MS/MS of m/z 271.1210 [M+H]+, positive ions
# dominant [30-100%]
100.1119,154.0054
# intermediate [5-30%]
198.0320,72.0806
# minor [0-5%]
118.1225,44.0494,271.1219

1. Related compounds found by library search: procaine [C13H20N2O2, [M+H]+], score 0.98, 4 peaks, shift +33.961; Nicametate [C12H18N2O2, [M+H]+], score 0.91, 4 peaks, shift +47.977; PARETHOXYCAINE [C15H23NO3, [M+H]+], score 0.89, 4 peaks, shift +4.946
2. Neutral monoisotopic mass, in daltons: 270.1135
3. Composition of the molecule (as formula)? C13H19ClN2O2
4. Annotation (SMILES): CCN(CC)CCOC(=O)c1ccc(N)cc1Cl
5. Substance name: Chloroprocaine
6. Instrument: Orbitrap ID-X
7. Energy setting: NCE 30%
